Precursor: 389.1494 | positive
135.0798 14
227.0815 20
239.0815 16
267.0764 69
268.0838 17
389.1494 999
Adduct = [M+H]+
Candidate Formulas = C23H20N2O4 (-0.5 ppm), C16H17FN8O3 (+3.5 ppm), C12H23ClF2N6O4 (-4.2 ppm); 66 CHNOPSFCl formulas within 5 ppm
Formula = C23H20N2O4
Precursor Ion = C23H21N2O4+
Rdbe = 15
Groups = amide, phenol, benzene ring
Smiles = CCc1ccc(OCC(=O)Nc2ccc(-c3nc4ccccc4o3)c(O)c2)cc1
Instrument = Orbitrap ID-X
Collision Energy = NCE 20
